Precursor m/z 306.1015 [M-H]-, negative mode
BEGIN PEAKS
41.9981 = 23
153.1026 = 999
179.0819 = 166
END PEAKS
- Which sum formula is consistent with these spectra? C15H18ClN3O2
- Fragmentation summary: 179.0819 C9H11N2O2-, 153.1026 C8H13N2O-
- Which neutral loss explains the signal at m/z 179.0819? C6H6ClN
- Diagnostic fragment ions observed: 41.9981 = cyanate
- Assigned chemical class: Benzene and substituted derivatives / N-phenylureas
- Structure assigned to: 2-(bicyclo[4.1.0]hept-7-ylcarbonyl)-N-(4-chlorophenyl)hydrazinecarboxamide
- Putative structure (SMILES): O=C(NNC(=O)C1C2CCCCC21)Nc1ccc(Cl)cc1
- Instrument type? Orbitrap ID-X
- Energy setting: NCE 30%
